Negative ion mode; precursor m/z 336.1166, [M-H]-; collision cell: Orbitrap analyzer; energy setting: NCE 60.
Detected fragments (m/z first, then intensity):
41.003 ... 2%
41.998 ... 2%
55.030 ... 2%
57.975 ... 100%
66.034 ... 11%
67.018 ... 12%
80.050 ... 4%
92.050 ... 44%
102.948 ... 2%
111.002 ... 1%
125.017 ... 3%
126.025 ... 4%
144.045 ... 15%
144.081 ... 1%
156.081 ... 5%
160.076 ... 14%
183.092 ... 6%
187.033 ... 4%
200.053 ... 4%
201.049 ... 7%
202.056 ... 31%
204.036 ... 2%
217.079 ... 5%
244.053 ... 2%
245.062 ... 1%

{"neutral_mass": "337.1249", "formula": "C19H19N3OS", "groups": "amide; benzene ring", "name": "1,6-dimethyl-N,4-diphenyl-2-thioxo-1,2,3,4-tetrahydropyrimidine-5-carboxamide", "smiles": "CC1=C(C(=O)Nc2ccccc2)C(c2ccccc2)NC(=S)N1C"}
